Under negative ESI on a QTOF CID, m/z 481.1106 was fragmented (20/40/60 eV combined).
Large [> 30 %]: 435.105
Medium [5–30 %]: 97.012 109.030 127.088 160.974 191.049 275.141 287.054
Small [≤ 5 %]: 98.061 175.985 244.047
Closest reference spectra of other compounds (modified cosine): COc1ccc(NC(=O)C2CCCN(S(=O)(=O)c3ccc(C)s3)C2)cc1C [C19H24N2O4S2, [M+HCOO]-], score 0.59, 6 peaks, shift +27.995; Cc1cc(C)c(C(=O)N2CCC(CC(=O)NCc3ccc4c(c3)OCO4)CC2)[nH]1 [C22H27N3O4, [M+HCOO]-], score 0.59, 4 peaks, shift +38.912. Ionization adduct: [M+HCOO]-. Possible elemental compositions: C20H24N2O5S2 (-0.6 ppm), C15H16F4N6O5 (+1.3 ppm), C14H19F6N4O3P (+5.7 ppm), C16H30ClFO6S2 (-7.4 ppm), C15H24N4O7S2 (+8.6 ppm); 282 CHNOPSFCl formulas within 10 ppm. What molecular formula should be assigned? C20H24N2O5S2. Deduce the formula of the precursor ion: C21H25N2O7S2-. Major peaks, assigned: 435.105 C20H23N2O5S2-, 275.141 C15H19N2O3-, 244.047 C10H14NO2S2-, 191.049 C6H11N2O3S-, 160.974 C5H5O2S2-, 127.088 C6H11N2O-, 109.030 C6H5O2-, 97.012 C5H5S-. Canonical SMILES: Cc1ccc(S(=O)(=O)N2CCCC(C(=O)NCC3COc4ccccc4O3)C2)s1.
